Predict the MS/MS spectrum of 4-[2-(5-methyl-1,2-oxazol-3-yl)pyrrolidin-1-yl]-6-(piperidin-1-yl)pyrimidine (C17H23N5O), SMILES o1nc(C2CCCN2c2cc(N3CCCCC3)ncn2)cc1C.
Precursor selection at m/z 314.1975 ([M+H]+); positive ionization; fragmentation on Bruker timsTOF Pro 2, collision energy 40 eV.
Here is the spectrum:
peak 135.0922 / 3 C8H11N2+; peak 136.0764 / 3 C8H10NO+; peak 179.1302 / 3 C9H15N4+; peak 191.1298 / 3 C10H15N4+; peak 203.1301 / 3 C11H15N4+; peak 204.1376 / 5; peak 216.1384 / 4; peak 231.1611 / 100 C13H19N4+; peak 243.1483 / 15; peak 255.1613 / 5; peak 256.1585 / 4 C14H18N5+; peak 314.1984 / 9 C17H24N5O+
